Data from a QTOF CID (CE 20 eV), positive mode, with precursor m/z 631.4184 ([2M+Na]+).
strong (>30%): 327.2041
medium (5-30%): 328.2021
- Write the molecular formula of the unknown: C18H28N2O2
- Calculated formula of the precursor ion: C36H56N4NaO4+
